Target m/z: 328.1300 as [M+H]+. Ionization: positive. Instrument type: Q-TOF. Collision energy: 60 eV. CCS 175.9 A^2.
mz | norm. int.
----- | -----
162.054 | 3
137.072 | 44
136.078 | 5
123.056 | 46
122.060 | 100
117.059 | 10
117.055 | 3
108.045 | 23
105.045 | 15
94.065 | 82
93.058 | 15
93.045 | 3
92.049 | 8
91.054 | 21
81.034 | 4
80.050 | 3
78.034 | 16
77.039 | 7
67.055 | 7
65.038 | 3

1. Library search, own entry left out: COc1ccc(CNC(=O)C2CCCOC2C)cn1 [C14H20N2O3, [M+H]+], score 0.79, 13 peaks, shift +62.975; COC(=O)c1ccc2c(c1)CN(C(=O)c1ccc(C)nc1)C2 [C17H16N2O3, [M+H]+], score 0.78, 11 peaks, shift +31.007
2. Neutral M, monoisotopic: 327.1219
3. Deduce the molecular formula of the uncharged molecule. C17H17N3O4
4. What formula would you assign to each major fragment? 137.072 C7H9N2O+, 123.056 C6H7N2O+, 122.060 C7H8NO+, 108.045 C6H6NO+, 94.065 C6H8N+
5. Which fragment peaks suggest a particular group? 77.039 = phenyl
6. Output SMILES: COc1ccc(CNC(=O)C(C)n2c(=O)oc3ccccc32)cn1
7. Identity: N-[(6-methoxypyridin-3-yl)methyl]-2-(2-oxo-2,3-dihydro-1,3-benzoxazol-3-yl)propanamide
